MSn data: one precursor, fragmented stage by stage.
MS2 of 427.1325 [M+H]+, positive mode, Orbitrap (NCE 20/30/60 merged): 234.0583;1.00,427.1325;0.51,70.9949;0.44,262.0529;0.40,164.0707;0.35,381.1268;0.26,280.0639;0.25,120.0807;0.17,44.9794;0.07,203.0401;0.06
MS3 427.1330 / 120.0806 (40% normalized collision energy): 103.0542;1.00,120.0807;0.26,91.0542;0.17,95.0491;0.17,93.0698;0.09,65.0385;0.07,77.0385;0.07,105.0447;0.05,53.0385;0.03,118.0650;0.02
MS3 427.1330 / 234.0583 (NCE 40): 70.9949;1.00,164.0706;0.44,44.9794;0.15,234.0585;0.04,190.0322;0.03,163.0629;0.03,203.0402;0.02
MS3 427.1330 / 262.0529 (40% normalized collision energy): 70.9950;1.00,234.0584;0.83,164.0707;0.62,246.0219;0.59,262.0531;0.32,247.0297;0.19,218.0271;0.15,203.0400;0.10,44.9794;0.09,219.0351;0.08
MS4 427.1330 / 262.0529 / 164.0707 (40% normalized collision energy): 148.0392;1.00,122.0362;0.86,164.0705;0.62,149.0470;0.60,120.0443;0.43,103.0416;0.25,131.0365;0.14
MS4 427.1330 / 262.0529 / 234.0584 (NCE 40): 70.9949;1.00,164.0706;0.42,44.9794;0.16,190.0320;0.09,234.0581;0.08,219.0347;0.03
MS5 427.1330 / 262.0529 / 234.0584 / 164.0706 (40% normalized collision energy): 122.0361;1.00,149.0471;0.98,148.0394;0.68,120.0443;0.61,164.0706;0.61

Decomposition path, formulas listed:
C22H23N2O5S+, minus C14H13NO5S gives C8H10N+
C22H23N2O5S+, minus C10H11NO3 gives C12H12NO2S+
C22H23N2O5S+, minus C9H11NO2 gives C13H12NO3S+, minus C4H2OS gives C9H10NO2+
C22H23N2O5S+, minus C9H11NO2 gives C13H12NO3S+, minus CO gives C12H12NO2S+, minus C3H2S gives C9H10NO2+
Formula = C22H22N2O5S
Smiles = COc1ccc(-c2nc(CC(=O)NC(Cc3ccccc3)C(=O)O)cs2)cc1OC
